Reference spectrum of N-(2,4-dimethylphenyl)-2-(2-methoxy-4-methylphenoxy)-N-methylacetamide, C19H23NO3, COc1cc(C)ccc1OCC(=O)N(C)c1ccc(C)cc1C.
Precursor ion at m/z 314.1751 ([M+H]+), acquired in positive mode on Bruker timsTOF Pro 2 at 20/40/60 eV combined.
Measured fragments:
105.070=43 "C8H9+",120.090=19,132.081=22 "C9H10N+",134.097=100 "C9H12N+",136.052=31 "C8H8O2+",
148.113=33 "C10H14N+",151.076=35 "C9H11O2+",161.084=35 "C10H11NO+",162.092=83 "C10H12NO+",176.108=37 "C11H14NO+",
177.115=21 "C11H15NO+",314.176=88 "C19H24NO3+"
Collision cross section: 177.7
